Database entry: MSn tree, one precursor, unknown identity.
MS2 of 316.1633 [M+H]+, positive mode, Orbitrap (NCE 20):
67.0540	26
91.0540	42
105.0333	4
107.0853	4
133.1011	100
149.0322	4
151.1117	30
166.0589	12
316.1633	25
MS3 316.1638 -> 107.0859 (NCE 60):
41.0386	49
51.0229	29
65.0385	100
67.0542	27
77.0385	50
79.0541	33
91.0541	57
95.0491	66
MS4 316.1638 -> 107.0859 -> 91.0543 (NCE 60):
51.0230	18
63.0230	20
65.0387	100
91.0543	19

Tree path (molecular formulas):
C15H21F3N3O+ -(C7H10F3N3O)-> C8H11+ -(CH4)-> C7H7+
Q: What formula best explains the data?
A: C15H20F3N3O
Q: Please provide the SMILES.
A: O=C(NCc1ncc(C(F)(F)F)[nH]1)C1CC1C1CCCCC1
